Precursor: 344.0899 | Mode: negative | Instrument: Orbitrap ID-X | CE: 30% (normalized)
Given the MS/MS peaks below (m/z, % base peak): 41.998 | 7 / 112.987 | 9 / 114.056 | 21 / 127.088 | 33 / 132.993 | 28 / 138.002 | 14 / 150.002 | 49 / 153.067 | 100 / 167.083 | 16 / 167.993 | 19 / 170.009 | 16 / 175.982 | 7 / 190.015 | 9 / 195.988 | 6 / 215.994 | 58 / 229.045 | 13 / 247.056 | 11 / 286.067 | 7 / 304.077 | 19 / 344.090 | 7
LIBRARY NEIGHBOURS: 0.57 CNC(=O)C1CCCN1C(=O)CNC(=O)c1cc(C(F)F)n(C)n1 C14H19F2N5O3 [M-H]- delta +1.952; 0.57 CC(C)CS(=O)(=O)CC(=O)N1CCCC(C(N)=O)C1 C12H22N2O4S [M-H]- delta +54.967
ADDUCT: [M-H]-
FORMULA: C14H17F2N3O3S
FRAGMENTS: 215.994 C8H4F2NO2S-; 153.067 C7H9N2O2-; 150.002 C7H4NOS-
SMILES: FC(F)c1sccc1C(=O)NCC(=O)N1CCCC1C(=O)NC
